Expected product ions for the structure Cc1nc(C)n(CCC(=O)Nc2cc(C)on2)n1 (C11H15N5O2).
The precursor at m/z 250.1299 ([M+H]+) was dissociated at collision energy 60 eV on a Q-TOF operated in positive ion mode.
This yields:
intense [30-100%] | 98.072 [C4H8N3+]
moderate [5-30%] | 69.008 69.045 [C3H5N2+] 69.993 99.056 [C4H7N2O+] 125.034 [C5H5N2O2+]
faint [0-5%] | 68.012 [C3H2NO+] 71.061 [C3H7N2+] 72.045 [C3H6NO+] 82.028 [C4H4NO+] 83.024 [C3H3N2O+] 84.044 [C4H6NO+] 99.068 111.056 [C5H7N2O+] 135.057 [C7H7N2O+]
Collision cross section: 156.8
